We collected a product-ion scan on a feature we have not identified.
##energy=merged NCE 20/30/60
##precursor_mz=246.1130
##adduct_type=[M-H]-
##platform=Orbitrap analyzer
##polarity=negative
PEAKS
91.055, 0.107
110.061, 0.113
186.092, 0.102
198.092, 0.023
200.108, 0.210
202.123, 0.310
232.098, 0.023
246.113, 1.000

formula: C14H17NO3
smiles: O=C(O)C1CCCCN1C(=O)c1ccccc1C
name: 1-(2-METHYLBENZOYL)PIPERIDINE-2-CARBOXYLIC ACID
